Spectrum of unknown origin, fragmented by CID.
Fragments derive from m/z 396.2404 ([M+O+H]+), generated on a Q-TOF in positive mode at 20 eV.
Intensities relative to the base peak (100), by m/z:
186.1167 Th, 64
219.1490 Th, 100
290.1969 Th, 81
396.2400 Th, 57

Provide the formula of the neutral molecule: C22H29N5O. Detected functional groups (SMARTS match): amide; tertiary amine; benzene ring; piperidine. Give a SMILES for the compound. O=C(NCc1nnc(C2CC2)n1C1CC1)C1CCCCN1Cc1ccccc1. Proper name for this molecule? 1-benzyl-N-[(4,5-dicyclopropyl-4H-1,2,4-triazol-3-yl)methyl]piperidine-2-carboxamide.
